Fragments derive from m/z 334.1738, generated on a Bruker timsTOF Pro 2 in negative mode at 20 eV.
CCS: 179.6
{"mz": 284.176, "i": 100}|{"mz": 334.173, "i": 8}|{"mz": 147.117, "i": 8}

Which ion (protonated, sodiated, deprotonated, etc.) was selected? [M-H]-. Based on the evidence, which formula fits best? C18H23F2N3O. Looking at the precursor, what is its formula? C18H22F2N3O-. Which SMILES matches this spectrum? CCC(C)C(C(=O)NCCc1nccn1C(F)F)c1ccccc1. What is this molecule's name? N-{2-[1-(difluoromethyl)-1H-imidazol-2-yl]ethyl}-3-methyl-2-phenylpentanamide.
